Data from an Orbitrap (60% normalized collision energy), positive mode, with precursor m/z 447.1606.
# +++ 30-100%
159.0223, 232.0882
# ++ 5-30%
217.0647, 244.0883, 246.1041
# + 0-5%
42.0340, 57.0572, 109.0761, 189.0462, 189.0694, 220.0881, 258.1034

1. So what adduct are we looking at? [M+H]+
2. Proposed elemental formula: C20H23FN6O3S
3. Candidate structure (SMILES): S(=O)(=O)(c1c(C)n[nH]c1C)N(C)C1CN(c2ncnc(-c3ccc(OC)cc3)c2F)C1
